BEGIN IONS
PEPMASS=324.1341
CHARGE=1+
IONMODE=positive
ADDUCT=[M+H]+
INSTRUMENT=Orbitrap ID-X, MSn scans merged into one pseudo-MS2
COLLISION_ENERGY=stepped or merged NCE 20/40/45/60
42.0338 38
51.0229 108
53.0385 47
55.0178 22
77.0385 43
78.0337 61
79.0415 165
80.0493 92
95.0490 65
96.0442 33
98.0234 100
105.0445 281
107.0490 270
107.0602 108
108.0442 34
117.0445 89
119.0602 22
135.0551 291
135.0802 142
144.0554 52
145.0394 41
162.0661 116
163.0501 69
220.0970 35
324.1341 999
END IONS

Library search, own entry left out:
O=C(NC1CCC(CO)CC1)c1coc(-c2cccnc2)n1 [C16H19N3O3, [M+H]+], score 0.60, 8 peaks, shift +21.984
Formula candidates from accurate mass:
C18H17N3O3 (-0.5 ppm), C13H17F4N3O2 (+3.5 ppm), C12H23Cl2N5O (-3.5 ppm); 22 CHNOPSFCl formulas within 5 ppm
Chemical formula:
C18H17N3O3
Best-matching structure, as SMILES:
CCOc1ccc(CC(=O)Nc2cc(-c3cccnc3)no2)cc1
What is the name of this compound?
2-(4-ETHOXYPHENYL)-N-[3-(PYRIDIN-3-YL)-1,2-OXAZOL-5-YL]ACETAMIDE
